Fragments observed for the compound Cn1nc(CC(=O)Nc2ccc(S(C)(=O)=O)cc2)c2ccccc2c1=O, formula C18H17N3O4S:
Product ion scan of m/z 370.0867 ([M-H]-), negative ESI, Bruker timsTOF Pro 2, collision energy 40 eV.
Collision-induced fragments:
102.0355 68 C7H4N-
130.0532 5
145.0769 3 C9H9N2-
158.0487 87
160.0396 8
170.0294 4 C7H8NO2S-
171.0570 2 C10H7N2O-
173.0722 100 C10H9N2O-
Collision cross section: 192.4
